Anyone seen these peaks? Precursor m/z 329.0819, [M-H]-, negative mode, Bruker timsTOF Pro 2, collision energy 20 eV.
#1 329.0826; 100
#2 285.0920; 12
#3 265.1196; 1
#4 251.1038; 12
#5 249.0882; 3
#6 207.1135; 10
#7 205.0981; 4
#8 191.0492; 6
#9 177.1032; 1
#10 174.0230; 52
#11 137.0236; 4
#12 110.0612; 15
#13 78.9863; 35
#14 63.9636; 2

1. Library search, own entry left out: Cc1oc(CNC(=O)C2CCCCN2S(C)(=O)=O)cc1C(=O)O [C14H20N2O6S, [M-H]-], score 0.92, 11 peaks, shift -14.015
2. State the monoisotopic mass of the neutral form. 330.0886
3. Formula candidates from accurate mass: C13H18N2O6S (+1.9 ppm), C12H21Cl2FN2O3 (-6.5 ppm), C10H15F4N4O2P (+7.0 ppm), C9H20ClFN6S2 (+8.6 ppm), C16H20F2OS2 (-9.7 ppm); 84 CHNOPSFCl formulas within 10 ppm
4. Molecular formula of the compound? C13H18N2O6S
5. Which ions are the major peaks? 285.0920 C12H17N2O4S-; 251.1038 C12H15N2O4-; 174.0230 C6H8NO3S-; 110.0612 C6H8NO-; 78.9863 CH3O2S-
6. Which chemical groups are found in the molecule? carboxylic acid, amide, sulfonamide, pyrrolidine, furan
7. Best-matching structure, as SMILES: Cc1oc(CNC(=O)C2CCCN2S(C)(=O)=O)cc1C(=O)O
8. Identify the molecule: 5-{[(1-methanesulfonylpyrrolidin-2-yl)formamido]methyl}-2-methylfuran-3-carboxylic acid
